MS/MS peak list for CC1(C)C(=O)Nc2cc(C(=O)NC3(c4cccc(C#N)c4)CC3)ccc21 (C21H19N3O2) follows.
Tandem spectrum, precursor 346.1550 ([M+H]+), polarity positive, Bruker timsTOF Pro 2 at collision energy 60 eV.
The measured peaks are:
105.070 / 16,
115.055 / 14,
117.058 / 90,
130.066 / 13,
131.073 / 17,
132.081 / 48,
145.053 / 100,
160.076 / 77
Collision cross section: 195.8
